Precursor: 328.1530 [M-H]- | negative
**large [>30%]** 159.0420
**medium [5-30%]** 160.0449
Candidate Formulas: C17H22F3NO2 (0.0 ppm), C12H28NO7P (-0.2 ppm), C20H21F2NO (+3.5 ppm), C8H24FN9S2 (+6.9 ppm), C16H28NO2PS (+7.4 ppm); 37 CHNOPSFCl formulas within 10 ppm
Formula: C17H22F3NO2
Rdbe: 6
Smiles: CC1CC(CCNC(=O)Cc2cccc(C(F)(F)F)c2)CCO1
Instrument: Bruker timsTOF Pro 2
Collision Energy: 40 eV
Ccs: 175.6
